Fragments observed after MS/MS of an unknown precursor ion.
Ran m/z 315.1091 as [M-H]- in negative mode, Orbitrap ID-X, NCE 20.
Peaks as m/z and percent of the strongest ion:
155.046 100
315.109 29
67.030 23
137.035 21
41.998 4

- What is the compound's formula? C15H16N4O4
- Translate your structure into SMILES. O=C(CN1C(=O)CCC1=O)NCC(c1ccco1)n1cccn1
